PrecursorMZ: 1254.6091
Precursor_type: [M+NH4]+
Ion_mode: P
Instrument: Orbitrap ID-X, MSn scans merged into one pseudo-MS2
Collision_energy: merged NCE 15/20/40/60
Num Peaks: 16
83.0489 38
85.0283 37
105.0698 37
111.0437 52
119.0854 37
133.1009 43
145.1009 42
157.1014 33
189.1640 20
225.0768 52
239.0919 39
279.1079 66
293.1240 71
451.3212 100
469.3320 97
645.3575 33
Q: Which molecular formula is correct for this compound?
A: C58H92O28
Q: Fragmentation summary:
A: 293.1240 C12H21O8+, 279.1079 C11H19O8+, 111.0437 C6H7O2+, 85.0283 C4H5O2+, 83.0489 C5H7O+
Q: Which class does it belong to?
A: Terpene glycosides
Q: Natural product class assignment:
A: Terpenoids > Triterpenoids > Oleanane triterpenoids
Q: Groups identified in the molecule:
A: carboxylic acid; ester; alcohol; glycoside
Q: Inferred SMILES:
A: CC1OC(OC2C(O)COC(OC3C(C)OC(OC4C(OC(=O)C56CCC(C)(C)CC5C5=CCC7C8(C)CC(O)C(OC9OC(C(=O)O)C(O)C(O)C9O)C(C)(CO)C8C(O)CC7(C)C5(C)CC6)OCC(O)C4O)C(O)C3O)C2O)C(O)C(O)C1O
Q: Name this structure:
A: Butyroside C
Q: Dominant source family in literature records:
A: Sapotaceae
